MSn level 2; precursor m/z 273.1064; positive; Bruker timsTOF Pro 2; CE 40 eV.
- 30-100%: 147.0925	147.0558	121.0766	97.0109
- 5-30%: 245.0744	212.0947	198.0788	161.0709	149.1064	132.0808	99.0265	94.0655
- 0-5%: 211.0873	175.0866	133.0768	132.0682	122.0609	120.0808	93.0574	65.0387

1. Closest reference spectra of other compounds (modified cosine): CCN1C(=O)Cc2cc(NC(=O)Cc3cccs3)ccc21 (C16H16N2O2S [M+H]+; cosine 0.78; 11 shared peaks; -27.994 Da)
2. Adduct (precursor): [M+H]+
3. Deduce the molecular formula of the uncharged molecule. C15H16N2OS
4. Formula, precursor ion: C15H17N2OS+
5. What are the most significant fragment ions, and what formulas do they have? 147.0925 C9H11N2+, 121.0766 C7H9N2+, 97.0109 C5H5S+
6. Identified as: N-(1,2,3,4-tetrahydroquinolin-6-yl)-2-(thiophen-2-yl)acetamide
7. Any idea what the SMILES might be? O=C(Cc1cccs1)Nc1ccc2c(c1)CCCN2
